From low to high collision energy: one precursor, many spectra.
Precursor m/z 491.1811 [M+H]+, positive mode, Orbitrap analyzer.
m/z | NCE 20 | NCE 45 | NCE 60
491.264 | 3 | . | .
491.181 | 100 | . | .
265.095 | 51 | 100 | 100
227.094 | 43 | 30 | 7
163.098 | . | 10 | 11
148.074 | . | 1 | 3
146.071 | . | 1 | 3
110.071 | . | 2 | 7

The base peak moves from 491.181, C23H23F4N6O2+, at the lowest energy to 265.095, C14H12F3N2+, at the highest.
Fragments: 265.095 C14H12F3N2+; 227.094 C9H12FN4O2+; 163.098 C8H11N4+
Formula: C23H22F4N6O2
Class: Bipyridines and oligopyridines
Smiles: Cc1cc(C(C)Nc2nccc(N3C(=O)OCC3C(C)F)n2)ncc1-c1ccnc(C(F)(F)F)c1
